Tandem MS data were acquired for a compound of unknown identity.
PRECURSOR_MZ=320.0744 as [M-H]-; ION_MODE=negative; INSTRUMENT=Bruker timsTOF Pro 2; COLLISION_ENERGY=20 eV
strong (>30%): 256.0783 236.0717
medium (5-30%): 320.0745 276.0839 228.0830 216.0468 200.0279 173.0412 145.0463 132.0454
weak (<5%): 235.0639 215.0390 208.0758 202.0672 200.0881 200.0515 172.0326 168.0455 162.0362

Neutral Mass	321.0813
Precursor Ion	C16H12F2NO4-
Fragments	256.0783 C15H11FNO2-, 236.0717 C15H10NO2-, 216.0468 C12H7FNO2-, 173.0412 C11H6FO-, 145.0463 C10H6F-
Formula	C16H13F2NO4
Rdbe	10
Groups	carboxylic acid; amide; benzene ring; furan; aryl fluoride
Smiles	O=C(O)c1coc(C(=O)N(Cc2c(F)cccc2F)C2CC2)c1
